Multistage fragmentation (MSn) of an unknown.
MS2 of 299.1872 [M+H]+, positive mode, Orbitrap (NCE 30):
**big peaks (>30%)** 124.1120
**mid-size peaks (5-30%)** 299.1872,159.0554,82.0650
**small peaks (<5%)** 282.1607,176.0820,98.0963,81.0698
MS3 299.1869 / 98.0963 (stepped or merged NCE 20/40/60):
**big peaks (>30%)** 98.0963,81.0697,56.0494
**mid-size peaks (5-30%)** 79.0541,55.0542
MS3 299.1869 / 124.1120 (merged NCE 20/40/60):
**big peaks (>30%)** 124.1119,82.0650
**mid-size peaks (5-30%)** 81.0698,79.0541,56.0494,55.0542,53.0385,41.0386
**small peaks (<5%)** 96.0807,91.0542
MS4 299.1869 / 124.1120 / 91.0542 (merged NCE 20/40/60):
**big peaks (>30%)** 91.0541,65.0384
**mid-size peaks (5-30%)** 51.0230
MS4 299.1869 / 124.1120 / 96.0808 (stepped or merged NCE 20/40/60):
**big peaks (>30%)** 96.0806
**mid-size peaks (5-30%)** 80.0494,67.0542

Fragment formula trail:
C17H23N4O+, minus C11H11N3O gives C6H12N+
C17H23N4O+, minus C9H9N3O gives C8H14N+, minus CH7N gives C7H7+
C17H23N4O+, minus C9H9N3O gives C8H14N+, minus C2H4 gives C6H10N+
1. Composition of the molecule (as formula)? C17H22N4O
2. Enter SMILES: Cn1nc(C(=O)NC2CC3CCCC(C2)N3)c2ccccc21
